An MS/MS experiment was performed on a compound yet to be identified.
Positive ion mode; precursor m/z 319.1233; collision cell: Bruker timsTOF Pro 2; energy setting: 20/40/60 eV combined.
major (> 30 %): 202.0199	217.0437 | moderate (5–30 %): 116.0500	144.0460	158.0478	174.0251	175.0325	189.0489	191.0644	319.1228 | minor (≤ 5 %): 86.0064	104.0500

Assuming [M+H]+, what neutral mass results? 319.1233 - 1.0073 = 318.1160 Da.
Q: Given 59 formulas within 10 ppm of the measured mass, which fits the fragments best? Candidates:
C15H18N4O2S +3.1 ppm, 97%
C14H20ClFN2O3 +4.3 ppm, 91%
C13H20FN2O4P +4.9 ppm, 91%
Selected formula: C15H18N4O2S (error +3.1 ppm, RDBE 9).
The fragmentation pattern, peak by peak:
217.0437 C11H9N2OS+, loss of C4H10N2O
202.0199 C10H6N2OS+, loss of C5H13N2O
191.0644 C10H11N2S+, loss of C5H8N2O2
189.0489 C10H9N2S+, loss of C5H10N2O2
175.0325 C9H7N2S+, loss of C6H12N2O2
174.0251 C9H6N2S+, loss of C6H13N2O2
Portions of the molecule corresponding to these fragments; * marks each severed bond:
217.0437 *C(=O)c1cnc(SC)n1-c1ccccc1
202.0199 *Sc1ncc(C(*)=O)n1-c1ccccc1
191.0644 *c1cnc(SC)n1-c1ccccc1
189.0489 *c1cnc(SC)n1-c1ccccc1
Note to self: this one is N(CCNC(=O)c1cnc(SC)n1-c1ccccc1)C(C)=O, C15H18N4O2S.
